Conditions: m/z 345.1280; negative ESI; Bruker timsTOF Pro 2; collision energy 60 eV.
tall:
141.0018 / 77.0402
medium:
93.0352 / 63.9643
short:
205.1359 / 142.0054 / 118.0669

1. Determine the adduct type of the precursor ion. [M-H]-
2. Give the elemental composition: C18H22N2O3S
3. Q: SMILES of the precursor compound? Cc1ccc(CN2CCOCC2)cc1NS(=O)(=O)c1ccccc1
